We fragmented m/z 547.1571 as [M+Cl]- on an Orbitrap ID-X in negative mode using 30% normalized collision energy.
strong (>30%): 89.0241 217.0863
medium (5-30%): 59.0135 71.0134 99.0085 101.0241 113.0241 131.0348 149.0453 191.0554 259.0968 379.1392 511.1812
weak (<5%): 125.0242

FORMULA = C24H32O12
GROUPS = ketone; alcohol; glycoside; benzene ring
SMILES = C=C(COC1OC(COC2OCC(O)(CO)C2O)C(O)C(O)C1O)C1Cc2cc(C(C)=O)ccc2O1
